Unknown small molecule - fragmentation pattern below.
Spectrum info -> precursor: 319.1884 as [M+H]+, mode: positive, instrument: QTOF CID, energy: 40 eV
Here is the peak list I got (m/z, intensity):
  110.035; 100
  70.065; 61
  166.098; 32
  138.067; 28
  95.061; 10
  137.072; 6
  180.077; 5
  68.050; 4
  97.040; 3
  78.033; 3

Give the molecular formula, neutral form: C15H22N6O2
Canonical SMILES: Cc1nc(C2CCCN2C(=O)Nc2cnn(CC(C)C)c2)no1
